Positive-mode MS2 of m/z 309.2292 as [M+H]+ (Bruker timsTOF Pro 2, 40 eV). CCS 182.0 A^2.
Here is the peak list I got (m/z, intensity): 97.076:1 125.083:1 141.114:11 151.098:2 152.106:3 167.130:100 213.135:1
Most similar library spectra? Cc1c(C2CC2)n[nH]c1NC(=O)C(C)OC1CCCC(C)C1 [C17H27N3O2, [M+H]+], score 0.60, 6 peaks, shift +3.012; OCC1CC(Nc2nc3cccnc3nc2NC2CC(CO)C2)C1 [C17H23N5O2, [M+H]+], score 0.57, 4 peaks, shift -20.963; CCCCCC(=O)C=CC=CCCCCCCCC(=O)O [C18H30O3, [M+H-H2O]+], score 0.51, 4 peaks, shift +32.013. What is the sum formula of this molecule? C16H28N4O2. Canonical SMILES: CC(OC1CCCCCC1)C(=O)Nc1nc(C(C)C)nn1C.
